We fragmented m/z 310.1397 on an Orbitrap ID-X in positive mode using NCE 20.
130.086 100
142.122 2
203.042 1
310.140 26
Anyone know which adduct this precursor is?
[M+H]+
Candidate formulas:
C14H19N3O5 (-0.2 ppm), C20H17F2N (-1.6 ppm), C17H24ClNS (+2.0 ppm); 14 CHNOPSFCl formulas within 5 ppm
Elemental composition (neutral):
C14H19N3O5
Main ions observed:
130.086 C6H12NO2+
Annotated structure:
O=C(CCN1CC(O)CC1CO)Nc1ccccc1[N+](=O)[O-]
